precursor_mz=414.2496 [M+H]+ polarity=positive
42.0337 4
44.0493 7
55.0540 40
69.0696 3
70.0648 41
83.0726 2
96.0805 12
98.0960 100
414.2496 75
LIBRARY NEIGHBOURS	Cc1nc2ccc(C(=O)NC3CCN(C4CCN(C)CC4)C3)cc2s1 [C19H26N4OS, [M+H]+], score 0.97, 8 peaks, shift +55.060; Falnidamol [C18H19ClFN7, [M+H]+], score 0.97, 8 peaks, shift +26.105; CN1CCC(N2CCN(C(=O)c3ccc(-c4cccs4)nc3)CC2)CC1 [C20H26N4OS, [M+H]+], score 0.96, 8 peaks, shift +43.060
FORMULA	C22H31N5O3
DIAGNOSTIC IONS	70.0648 = pyrrolinium (proline/pyrrolidine immonium)
SMILES	CCn1c(=O)[nH]c2cc(C(=O)N(C)C3CCN(C4CCN(C)CC4)C3)ccc2c1=O
INSTRUMENT	Orbitrap ID-X
COLLISION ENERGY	stepped or merged NCE 15/20/45/60
